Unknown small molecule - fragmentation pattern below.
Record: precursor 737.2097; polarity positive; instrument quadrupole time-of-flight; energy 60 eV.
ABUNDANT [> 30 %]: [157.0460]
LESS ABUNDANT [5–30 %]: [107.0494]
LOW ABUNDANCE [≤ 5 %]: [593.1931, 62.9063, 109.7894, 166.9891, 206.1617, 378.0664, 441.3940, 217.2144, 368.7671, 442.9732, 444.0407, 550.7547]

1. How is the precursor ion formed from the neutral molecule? [2M+H]+
2. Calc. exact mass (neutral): 368.1006
3. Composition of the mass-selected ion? C34H37F4N4O6S2+
4. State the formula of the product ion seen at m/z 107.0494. C7H7O+
5. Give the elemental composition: C17H18F2N2O3S
6. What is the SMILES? NS(=O)(=O)c1ccc2c(c1)N(Cc1ccc(OC(F)F)cc1)CCC2
